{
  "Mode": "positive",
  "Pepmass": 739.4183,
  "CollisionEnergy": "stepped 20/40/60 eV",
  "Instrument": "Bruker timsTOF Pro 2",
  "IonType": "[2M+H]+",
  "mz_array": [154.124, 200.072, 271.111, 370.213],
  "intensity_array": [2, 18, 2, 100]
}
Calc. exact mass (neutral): 369.2052. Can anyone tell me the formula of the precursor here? C42H55N6O6+. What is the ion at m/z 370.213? C21H28N3O3+. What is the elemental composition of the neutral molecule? C21H27N3O3. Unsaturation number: 10. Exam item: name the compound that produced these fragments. N-[3-(azepan-1-yl)-3-oxopropyl]-6-methoxy-2-methylquinoline-3-carboxamide. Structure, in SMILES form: COc1ccc2nc(C)c(C(=O)NCCC(=O)N3CCCCCC3)cc2c1.
